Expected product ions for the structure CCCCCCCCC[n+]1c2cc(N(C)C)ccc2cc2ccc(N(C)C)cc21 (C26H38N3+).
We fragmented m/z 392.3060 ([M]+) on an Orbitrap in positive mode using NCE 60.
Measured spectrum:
222.1157 / 75 C15H14N2+ | 223.1236 / 158 C15H15N2+ | 236.1314 / 70 C16H16N2+ | 250.1346 / 468 C16H16N3+ | 251.1425 / 149 C16H17N3+ | 264.1503 / 98 C17H18N3+ | 265.1581 / 516 C17H19N3+ | 266.1660 / 1000 C17H20N3+
